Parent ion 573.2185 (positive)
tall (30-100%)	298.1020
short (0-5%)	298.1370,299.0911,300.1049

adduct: [2M+Na]+
neutral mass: 275.1133
formula: C13H16F3NO2
instrument: Bruker timsTOF Pro 2
collision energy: 20/40 eV combined
ccs: 239.4
